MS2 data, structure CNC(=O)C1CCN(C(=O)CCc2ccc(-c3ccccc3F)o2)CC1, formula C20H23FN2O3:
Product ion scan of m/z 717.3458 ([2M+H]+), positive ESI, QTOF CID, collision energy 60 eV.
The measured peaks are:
| m/z | rel. int. | ion |
|---|---|---|
| 82.0645 | 45 | C5H8N+ |
| 84.0784 | 57 |  |
| 112.0759 | 999 | C6H10NO+ |
| 141.1035 | 55 | C7H13N2O+ |
| 143.1180 | 967 | C7H15N2O+ |
